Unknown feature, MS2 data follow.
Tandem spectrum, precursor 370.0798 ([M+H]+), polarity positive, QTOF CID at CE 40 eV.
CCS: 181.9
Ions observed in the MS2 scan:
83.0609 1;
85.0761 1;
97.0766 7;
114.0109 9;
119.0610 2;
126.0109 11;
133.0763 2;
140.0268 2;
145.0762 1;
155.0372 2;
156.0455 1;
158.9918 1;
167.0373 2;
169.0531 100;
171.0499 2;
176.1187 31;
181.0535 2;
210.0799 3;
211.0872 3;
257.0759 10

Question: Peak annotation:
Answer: 176.1187 C10H14N3+, 169.0531 C8H10ClN2+, 126.0109 C6H5ClN+, 114.0109 C5H5ClN+, 97.0766 C5H9N2+
Question: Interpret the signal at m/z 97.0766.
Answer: C5H9N2+
Question: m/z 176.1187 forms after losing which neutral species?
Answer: C6H4ClFO2S
Question: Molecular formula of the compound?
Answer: C16H17ClFN3O2S
Question: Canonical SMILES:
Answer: C1CN(S(=O)(=O)c2ccccc2F)CCN1Cc1ccncc1Cl
Question: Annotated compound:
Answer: 1-[(3-chloropyridin-4-yl)methyl]-4-(2-fluorobenzenesulfonyl)piperazine
